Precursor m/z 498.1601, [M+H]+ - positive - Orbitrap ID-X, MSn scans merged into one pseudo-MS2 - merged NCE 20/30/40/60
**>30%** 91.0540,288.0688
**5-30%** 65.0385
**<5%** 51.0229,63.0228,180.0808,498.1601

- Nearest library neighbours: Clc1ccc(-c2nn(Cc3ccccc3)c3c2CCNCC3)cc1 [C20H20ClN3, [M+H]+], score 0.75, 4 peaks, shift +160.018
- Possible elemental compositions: C21H30F3NO5S2 (+2.2 ppm), C26H28ClN3O3S (-2.3 ppm), C18H35Cl2FNO7P (+3.2 ppm); 183 CHNOPSFCl formulas within 5 ppm
- Which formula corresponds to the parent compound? C26H28ClN3O3S
- Exercise: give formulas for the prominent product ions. 288.0688 C15H14NO3S+, 91.0540 C7H7+
- What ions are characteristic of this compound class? 91.0540 = benzyl/tropylium
- Best-matching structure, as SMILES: Cc1ccc(Cl)cc1N1CCN(C(=O)c2ccc(N(Cc3ccccc3)S(C)(=O)=O)cc2)CC1
